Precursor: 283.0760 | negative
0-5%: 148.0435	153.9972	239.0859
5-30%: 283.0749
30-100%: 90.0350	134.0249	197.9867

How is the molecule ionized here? [M-H]-
Formula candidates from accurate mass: C12H16N2O4S (+0.7 ppm), C12H14ClFN4O (-2.6 ppm), C12H16F4OS (-8.9 ppm), C10H15F3N2O2S (+9.3 ppm); 44 CHNOPSFCl formulas within 10 ppm
Which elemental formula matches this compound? C12H16N2O4S
Fragment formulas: 197.9867 C7H4NO4S-, 134.0249 C7H4NO2-, 90.0350 C6H4N-
Moieties: carboxylic acid, aniline nitrogen, sulfonamide, benzene ring, piperidine
Which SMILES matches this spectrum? C1CCCCN1S(=O)(=O)Nc1cccc(C(=O)O)c1
Which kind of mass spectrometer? Bruker timsTOF Pro 2
Collision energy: 20/40/60 eV combined
Collision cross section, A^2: 162.5
